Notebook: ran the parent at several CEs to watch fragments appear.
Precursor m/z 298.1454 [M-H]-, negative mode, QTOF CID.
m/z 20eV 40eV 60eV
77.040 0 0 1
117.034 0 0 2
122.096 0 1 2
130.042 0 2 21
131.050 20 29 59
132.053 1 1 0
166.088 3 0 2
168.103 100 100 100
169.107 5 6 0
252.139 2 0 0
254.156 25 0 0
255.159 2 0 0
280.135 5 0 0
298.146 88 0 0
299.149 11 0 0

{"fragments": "254.156 C17H20NO-, 168.103 C9H14NO2-, 131.050 C9H7O-, 130.042 C9H6O-", "formula": "C18H21NO3", "smiles": "c1cccc2c1C(C(=O)N1C(C(=O)O)CC3CCCCC31)C2", "name": "1-{bicyclo[4.2.0]octa-1,3,5-triene-7-carbonyl}-octahydro-1H-indole-2-carboxylic acid"}
